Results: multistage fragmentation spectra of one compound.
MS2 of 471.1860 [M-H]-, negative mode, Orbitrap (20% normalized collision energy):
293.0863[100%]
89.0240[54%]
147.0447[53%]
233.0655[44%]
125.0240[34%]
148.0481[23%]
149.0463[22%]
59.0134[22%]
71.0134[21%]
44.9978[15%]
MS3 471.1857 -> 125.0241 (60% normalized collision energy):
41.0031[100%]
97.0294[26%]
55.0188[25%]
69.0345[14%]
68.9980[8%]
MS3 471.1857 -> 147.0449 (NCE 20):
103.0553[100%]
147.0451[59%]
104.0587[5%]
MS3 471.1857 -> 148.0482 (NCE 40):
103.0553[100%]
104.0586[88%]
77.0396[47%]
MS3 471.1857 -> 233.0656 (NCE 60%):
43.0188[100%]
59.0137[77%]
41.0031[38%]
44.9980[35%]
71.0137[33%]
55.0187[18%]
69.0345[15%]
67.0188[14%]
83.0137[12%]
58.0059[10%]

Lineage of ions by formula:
C22H31O11- -(C16H26O8)-> C6H5O3-
C22H31O11- -(C13H24O9)-> C9H7O2-
C22H31O11- -(C13H18O4)-> C9H13O7-
1. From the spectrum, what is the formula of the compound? C22H32O11
2. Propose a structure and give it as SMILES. CC(C)=CCc1cc(OC2OC(COC3OCC(O)(CO)C3O)C(O)C(O)C2O)ccc1O
